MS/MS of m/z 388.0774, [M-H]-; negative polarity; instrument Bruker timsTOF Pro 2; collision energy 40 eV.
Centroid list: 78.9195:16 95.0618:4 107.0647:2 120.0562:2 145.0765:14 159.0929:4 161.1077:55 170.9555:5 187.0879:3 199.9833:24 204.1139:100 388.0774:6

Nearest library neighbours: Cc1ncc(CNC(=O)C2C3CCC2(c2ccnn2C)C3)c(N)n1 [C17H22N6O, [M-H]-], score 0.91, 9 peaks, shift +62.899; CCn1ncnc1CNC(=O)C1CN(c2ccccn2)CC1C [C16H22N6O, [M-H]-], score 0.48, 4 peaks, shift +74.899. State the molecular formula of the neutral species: C17H20BrN5O. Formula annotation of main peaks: 204.1139 C11H14N3O-; 199.9833 C6H7BrN3-; 161.1077 C10H13N2-. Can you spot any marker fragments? 78.9195 = bromide. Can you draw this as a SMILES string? Cn1nccc1C12CCC(C1)C2C(=O)NCc1cc(Br)cnc1N.
